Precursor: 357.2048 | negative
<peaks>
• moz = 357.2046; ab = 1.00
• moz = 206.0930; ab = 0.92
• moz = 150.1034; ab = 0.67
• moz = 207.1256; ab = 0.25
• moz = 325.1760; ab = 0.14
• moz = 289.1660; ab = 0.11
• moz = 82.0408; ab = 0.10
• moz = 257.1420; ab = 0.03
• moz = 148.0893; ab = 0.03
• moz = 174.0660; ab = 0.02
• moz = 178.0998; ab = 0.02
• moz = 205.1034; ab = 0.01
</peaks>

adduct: [M-H]-
formula: C18H26N6O2
neutral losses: CH4O (methanol) to 325.1760
smiles: COC1CC(c2ncc[nH]2)N(CC(=O)Nc2ccnn2C2CCCC2)C1
instrument: Bruker timsTOF Pro 2
collision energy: 20 eV
ccs: 194.3
